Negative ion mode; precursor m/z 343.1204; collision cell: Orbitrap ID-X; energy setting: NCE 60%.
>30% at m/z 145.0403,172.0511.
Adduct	[M-H]-
Formula	C20H16N4O2
Fragments	172.0511 C9H6N3O-, 145.0403 C8H5N2O-
Smiles	O=C1NCc2nc3ccccc3c(=O)n2C1Cc1c[nH]c2ccccc12
Name	Glyantrypine
Main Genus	Aspergillus
